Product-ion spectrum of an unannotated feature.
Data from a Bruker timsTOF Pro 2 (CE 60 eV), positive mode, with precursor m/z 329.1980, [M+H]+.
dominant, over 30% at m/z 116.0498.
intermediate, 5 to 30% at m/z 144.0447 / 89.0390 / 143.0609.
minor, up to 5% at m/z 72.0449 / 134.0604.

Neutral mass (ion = [M+H]+): 329.1980 - 1.0073 = 328.1907 Da.
Tolerance 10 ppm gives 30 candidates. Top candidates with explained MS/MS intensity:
C18H24N4O2 +2.4 ppm, 100%
C13H22F2N8 -8.6 ppm, 94%
C23H24N2 -9.8 ppm, 80%
C18H24N4O2 accounts for the largest share of fragment intensity and is selected (+2.4 ppm, RDBE 9).
Major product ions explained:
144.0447 C9H6NO+, loss of C9H19N3O
143.0609 C9H7N2+, loss of C9H18N2O2
116.0498 C8H6N+, loss of C10H19N3O2
72.0449 C3H6NO+, loss of C15H19N3O
Assign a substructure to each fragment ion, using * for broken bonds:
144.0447 *C(=O)c1cccc2cc[nH]c12
116.0498 *c1cccc2cc[nH]c12
72.0449 *C(=O)N(C)C
Top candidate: 4-(1H-indole-7-carbonyl)-N,N,3,3-tetramethylpiperazine-1-carboxamide, C18H24N4O2, SMILES CN(C)C(=O)N1CCN(C(=O)c2cccc3cc[nH]c23)C(C)(C)C1
